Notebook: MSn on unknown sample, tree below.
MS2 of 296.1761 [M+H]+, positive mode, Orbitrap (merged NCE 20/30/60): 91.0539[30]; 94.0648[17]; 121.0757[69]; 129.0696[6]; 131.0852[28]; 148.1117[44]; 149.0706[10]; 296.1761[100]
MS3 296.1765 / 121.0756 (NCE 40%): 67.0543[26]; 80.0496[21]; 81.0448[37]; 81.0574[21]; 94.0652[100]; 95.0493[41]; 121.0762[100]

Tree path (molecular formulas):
C18H22N3O+, minus C11H13NO gives C7H9N2+
Empirical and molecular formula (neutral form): C18H21N3O
Translate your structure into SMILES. O=C(C1CCc2[nH]ncc2C1)N1CCCC1c1ccccc1
